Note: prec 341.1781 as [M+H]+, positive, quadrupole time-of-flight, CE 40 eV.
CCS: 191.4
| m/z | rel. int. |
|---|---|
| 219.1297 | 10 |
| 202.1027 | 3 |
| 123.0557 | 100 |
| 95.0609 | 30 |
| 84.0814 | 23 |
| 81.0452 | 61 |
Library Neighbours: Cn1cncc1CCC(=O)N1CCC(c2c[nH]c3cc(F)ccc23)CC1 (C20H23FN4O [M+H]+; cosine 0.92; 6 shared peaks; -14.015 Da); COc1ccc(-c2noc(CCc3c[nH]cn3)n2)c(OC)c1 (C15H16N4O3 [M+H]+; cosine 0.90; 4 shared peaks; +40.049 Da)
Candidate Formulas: C19H21FN4O (+2.6 ppm), C18H26ClFN2O (-2.8 ppm), C18H25FO5 (+6.5 ppm); 43 CHNOPSFCl formulas within 10 ppm
Formula: C19H21FN4O
Smiles: O=C(CCc1c[nH]cn1)N1CCC(c2c[nH]c3cc(F)ccc23)CC1
